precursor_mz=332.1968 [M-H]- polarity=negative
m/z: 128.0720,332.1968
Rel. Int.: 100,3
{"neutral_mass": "333.2052", "formula": "C18H27N3O3", "fragments": "128.0720 C6H10NO2-", "smiles": "C1CC(C(=O)O)CN(C(=O)NC(Cc2ccccc2)CN(C)C)C1", "name": "(3R)-1-{[1-(dimethylamino)-3-phenylpropan-2-yl]carbamoyl}piperidine-3-carboxylic acid", "instrument": "Bruker timsTOF Pro 2", "collision_energy": "stepped 20/40/60 eV", "ccs": "183.0"}
